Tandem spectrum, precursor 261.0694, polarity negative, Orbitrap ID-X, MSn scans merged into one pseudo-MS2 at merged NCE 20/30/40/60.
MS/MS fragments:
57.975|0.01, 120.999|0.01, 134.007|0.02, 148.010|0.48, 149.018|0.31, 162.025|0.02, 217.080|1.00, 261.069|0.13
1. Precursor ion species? [M-H]-
2. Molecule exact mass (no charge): 262.0776
3. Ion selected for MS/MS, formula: C13H13N2O2S-
4. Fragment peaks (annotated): 217.080 C12H13N2S-, 149.018 C7H5N2S-, 148.010 C7H4N2S-
5. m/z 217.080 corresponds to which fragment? C12H13N2S-
6. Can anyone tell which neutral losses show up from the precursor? CO2 (carbon dioxide) to 217.080
7. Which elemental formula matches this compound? C13H14N2O2S
8. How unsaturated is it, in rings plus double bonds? 8
9. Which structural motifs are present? carboxylic acid; benzene ring; piperidine; thiazole
10. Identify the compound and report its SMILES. O=C(O)C1CCCN(c2nc3ccccc3s2)C1
